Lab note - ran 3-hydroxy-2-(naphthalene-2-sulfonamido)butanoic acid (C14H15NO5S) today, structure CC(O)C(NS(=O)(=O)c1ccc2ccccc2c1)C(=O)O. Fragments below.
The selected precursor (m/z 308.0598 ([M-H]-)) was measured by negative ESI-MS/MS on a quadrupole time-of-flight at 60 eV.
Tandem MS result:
127.0553 100 C10H7-
142.0660 11
143.0514 49
CCS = 169.6
